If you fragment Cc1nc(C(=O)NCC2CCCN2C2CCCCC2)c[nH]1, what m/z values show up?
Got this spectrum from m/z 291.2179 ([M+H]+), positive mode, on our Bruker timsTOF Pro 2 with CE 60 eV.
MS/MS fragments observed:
Mass & Intensity & label \\
81.0452 & 121 & C4H5N2+ \\
83.0861 & 41 & C6H11+ \\
84.0817 & 405 & C5H10N+ \\
109.0402 & 999 & C5H5N2O+ \\
192.1137 & 29 & C10H14N3O+ \\
